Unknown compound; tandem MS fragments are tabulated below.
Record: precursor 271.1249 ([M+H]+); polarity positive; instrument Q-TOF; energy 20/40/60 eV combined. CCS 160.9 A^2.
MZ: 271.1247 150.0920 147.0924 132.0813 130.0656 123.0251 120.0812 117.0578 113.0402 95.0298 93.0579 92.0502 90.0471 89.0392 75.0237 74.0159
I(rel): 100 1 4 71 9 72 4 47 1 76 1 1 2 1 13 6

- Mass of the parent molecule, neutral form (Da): 270.1168
- Which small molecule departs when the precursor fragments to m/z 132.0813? C7H6FNO
- What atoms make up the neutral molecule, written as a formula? C16H15FN2O
- What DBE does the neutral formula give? 10
- Write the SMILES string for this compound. c1ccc(C2CCCN2C(=O)c2cccc(F)c2)nc1
